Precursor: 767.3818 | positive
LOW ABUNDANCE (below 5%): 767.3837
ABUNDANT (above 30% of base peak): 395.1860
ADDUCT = [2M+Na]+
NEUTRAL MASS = 372.1962
FORMULA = C20H25FN4O2
INSTRUMENT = Bruker timsTOF Pro 2
COLLISION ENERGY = 20 eV
CCS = 276.0
